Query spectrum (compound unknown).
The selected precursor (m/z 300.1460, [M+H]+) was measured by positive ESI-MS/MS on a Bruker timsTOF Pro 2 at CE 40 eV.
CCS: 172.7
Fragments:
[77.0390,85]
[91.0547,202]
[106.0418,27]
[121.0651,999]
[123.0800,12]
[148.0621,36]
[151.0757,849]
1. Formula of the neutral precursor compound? C15H17N5O2
2. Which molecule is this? N-[(2,4-dimethoxyphenyl)methyl]-N-methyl-[1,2,4]triazolo[4,3-b]pyridazin-6-amine
3. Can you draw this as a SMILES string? O(C)c1cc(OC)ccc1CN(C)c1ccc2nncn2n1
